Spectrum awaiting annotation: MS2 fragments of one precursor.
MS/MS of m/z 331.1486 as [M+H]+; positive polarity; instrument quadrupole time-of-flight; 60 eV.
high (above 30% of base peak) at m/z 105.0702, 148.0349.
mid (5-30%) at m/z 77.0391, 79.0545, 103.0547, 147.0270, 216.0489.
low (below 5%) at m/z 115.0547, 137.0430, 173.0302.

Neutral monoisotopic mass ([M+H]+): 331.1486 - 1.0073 = 330.1413 Da
Elemental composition C18H22N2O2S (+3.4 ppm, RDBE 9), picked from 57 formulas within 10 ppm.
Working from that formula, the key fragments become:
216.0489 C12H10NOS+, loss of C6H13NO
173.0302 C10H7NS+, loss of C8H16NO2
105.0702 C8H9+, loss of C10H14N2O2S
103.0547 C8H7+, loss of C10H16N2O2S
79.0545 C6H7+, loss of C12H16N2O2S
77.0391 C6H5+, loss of C12H18N2O2S; phenyl
Parts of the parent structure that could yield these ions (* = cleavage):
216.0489 *C(=O)c1csc(Cc2ccc(C)cc2)n1
173.0302 *c1ccc(Cc2nc(*)cs2)cc1
105.0702 *Cc1ccc(C)cc1
103.0547 *Cc1ccc(C)cc1
Correct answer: C1C(C(C)(C)O)CN1C(=O)c1csc(Cc2ccc(C)cc2)n1 with formula C18H22N2O2S
